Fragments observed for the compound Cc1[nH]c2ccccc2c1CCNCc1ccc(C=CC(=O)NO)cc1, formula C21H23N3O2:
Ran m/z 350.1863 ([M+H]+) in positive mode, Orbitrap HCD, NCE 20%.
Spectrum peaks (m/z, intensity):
158.0962 100 C11H12N+
176.0705 7 C10H10NO2+
146.0963 4 C10H12N+
333.1593 2 C21H21N2O2+
